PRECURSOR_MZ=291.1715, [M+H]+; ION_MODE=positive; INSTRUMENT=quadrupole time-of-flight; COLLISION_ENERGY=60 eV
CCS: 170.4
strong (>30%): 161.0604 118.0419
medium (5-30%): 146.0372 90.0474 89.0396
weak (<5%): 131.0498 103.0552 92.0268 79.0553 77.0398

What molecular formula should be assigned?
C16H22N2O3
What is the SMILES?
COc1cccc2cc(CNC(C(N)=O)C(C)(C)C)oc12
